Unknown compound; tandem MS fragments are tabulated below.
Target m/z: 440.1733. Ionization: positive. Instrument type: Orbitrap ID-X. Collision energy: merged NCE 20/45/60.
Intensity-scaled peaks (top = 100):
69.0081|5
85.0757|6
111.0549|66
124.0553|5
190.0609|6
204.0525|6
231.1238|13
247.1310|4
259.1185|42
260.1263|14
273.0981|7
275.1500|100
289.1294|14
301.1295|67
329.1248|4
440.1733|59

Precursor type [M+H]+; M(neutral) = 440.1733 - 1.0073 = 439.1660 Da.
Within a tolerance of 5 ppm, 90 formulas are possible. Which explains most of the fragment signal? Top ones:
C22H22FN5O4 +1.0 ppm, 100%
C19H27Cl2N7O +1.4 ppm, 97%
C20H24F3N5OS +1.5 ppm, 100%
C19H23F2N5O5 -1.6 ppm, 100%
C16H26N9O2PS -1.7 ppm, 100%
Coverage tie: C22H22FN5O4 and C19H23F2N5O5. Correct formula C22H22FN5O4, mass error +1.0 ppm, RDBE 14.
Can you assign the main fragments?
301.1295 C15H17N4O3+, loss of C7H6FNO
289.1294 C14H17N4O3+, loss of C8H6FNO
275.1500 C14H19N4O2+, loss of C8H4FNO2
273.0981 C13H13N4O3+, loss of C9H10FNO
259.1185 C13H15N4O2+, loss of C9H8FNO2
231.1238 C12H15N4O+, loss of C10H8FNO3
124.0553 C7H7FN+, loss of C15H16N4O4
Substructure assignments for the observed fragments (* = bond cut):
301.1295 *Cn1c(=O)n2nc(CCC)nc2c2cc(OC)c(OC)cc21
289.1294 *n1c(=O)n2nc(CCC)nc2c2cc(OC)c(OC)cc21
Conclusion: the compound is CCCc1nc2c3cc(OC)c(OC)cc3n(CC(=O)Nc3ccc(F)cc3)c(=O)n2n1, formula C22H22FN5O4.
